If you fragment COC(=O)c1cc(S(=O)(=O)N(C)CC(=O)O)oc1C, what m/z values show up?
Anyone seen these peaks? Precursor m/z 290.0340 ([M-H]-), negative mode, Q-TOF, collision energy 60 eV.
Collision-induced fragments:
**Strong, > 30 %** 139.0386 [C7H7O3-], 65.0036, 107.0131 [C6H3O2-]
**Medium, 5–30 %** 94.0298
**Weak, ≤ 5 %** 88.9855
